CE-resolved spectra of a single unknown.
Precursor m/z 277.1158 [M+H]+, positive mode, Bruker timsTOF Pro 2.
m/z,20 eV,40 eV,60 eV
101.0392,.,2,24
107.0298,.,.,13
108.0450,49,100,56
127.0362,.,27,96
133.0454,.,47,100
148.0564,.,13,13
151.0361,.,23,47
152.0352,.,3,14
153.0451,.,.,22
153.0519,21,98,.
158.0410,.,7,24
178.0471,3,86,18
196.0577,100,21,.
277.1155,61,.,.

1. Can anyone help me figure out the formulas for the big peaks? 196.0577 C10H8F2NO+; 178.0471 C10H6F2N+; 153.0519 C9H7F2+; 151.0361 C9H5F2+; 127.0362 C7H5F2+; 108.0450 C6H6NO+
2. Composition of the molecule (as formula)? C15H14F2N2O
3. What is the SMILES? Cc1[nH]ccc1C(=O)N1CCc2c(F)ccc(F)c2C1
